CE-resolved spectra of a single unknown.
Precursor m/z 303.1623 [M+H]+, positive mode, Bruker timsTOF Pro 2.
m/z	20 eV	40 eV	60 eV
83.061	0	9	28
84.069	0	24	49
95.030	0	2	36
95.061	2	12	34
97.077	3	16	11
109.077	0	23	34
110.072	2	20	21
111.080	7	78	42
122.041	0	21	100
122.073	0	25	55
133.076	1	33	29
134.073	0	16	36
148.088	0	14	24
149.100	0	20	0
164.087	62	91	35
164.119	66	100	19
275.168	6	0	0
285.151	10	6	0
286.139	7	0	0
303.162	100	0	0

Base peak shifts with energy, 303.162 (C16H20FN4O+) first, then 122.041 (C7H5FN+) at the top of the ramp.
Q: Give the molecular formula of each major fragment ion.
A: 164.119 C9H14N3+, 164.087 C10H11FN+, 133.076 C8H9N2+, 122.041 C7H5FN+, 110.072 C5H8N3+, 97.077 C5H9N2+, 95.030 C6H4F+, 84.069 C4H8N2+
Q: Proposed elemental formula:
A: C16H19FN4O
Q: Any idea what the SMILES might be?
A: Cc1c(NC2CCCN(c3ccccc3F)C2=O)cnn1C
